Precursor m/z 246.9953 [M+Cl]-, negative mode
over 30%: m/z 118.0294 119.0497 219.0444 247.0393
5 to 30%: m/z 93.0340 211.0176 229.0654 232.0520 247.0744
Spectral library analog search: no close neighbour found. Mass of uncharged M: 212.0256. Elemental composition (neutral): C8H8N2O3S. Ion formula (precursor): C8H8ClN2O3S-. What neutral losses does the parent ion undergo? ClH (hydrogen chloride) to 211.0176. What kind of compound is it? Organoheterocyclic compounds / Benzisoxazoles. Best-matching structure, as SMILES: NS(=O)(=O)Cc1noc2ccccc12. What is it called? zonisamide. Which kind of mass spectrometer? Orbitrap ID-X. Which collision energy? merged NCE 20/45/60.
